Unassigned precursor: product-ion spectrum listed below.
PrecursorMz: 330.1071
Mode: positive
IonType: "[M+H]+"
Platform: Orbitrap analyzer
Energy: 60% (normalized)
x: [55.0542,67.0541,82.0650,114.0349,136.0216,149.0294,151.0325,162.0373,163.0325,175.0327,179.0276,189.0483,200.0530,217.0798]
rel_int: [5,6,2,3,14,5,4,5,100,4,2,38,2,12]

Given [M+H]+, one obtains M = 330.1071 - 1.0073 = 329.0998 Da.
Elemental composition C17H16FN3OS (0.0 ppm, RDBE 11), picked from 30 formulas within 5 ppm.
Fragment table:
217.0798 C12H13N2S+, loss of C5H4FNO
189.0483 C10H9N2S+, loss of C7H8FNO
163.0325 C8H7N2S+, loss of C9H10FNO
162.0373 C9H8NS+, loss of C8H9FN2O
136.0216 C7H6NS+, loss of C10H11FN2O
67.0541 C5H7+, loss of C12H10FN3OS
55.0542 C4H7+, loss of C13H10FN3OS
These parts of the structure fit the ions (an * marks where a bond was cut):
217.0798 *CC1CCN(c2nc3ccccc3s2)C1
189.0483 *CCN(C*)c1nc2ccccc2s1
136.0216 *c1nc2ccccc2s1
Final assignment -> 2-(3-{[(5-fluoropyridin-2-yl)oxy]methyl}pyrrolidin-1-yl)-1,3-benzothiazole, C17H16FN3OS, Fc1ccc(OCC2CCN(c3nc4ccccc4s3)C2)nc1
